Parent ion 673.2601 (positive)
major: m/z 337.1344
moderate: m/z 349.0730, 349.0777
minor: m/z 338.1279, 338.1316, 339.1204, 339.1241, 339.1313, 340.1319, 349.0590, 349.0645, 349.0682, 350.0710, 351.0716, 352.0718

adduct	[2M+H]+
neutral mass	336.1256
formula	C15H20N4O3S
instrument	Bruker timsTOF Pro 2
collision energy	20 eV
ccs	244.1
